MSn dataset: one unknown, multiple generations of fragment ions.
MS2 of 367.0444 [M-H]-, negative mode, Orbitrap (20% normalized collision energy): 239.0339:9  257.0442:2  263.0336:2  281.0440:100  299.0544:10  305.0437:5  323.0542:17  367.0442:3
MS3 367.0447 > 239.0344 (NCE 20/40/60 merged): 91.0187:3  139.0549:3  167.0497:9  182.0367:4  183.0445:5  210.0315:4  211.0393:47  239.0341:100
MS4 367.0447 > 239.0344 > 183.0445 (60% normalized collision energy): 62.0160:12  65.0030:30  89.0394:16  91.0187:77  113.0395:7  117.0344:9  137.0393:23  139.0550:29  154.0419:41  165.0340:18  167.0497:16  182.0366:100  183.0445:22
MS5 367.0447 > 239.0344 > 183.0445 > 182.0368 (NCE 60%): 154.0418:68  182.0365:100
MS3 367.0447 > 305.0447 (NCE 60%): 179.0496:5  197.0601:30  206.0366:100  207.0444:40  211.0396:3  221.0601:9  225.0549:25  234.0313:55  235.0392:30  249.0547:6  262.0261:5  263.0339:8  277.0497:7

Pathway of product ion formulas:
C19H11O8- -(C5H4O4)-> C14H7O4- -(C2O2)-> C12H7O2- -(H)-> C12H6O2-
C19H11O8- -(CH2O3)-> C18H9O5-
What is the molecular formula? C19H12O8
Which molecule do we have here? Diacerein
Top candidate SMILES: CC(=O)Oc1cccc2c1C(=O)c1c(OC(C)=O)cc(C(=O)O)cc1C2=O
